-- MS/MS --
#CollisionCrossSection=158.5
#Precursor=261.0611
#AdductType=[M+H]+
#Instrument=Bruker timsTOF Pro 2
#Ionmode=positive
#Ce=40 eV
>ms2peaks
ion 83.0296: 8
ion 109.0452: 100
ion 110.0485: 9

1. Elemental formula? C12H9FN4S
2. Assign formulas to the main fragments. 109.0452 C7H6F+
3. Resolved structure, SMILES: Fc1cccc(CSc2ncnc3[nH]cnc23)c1
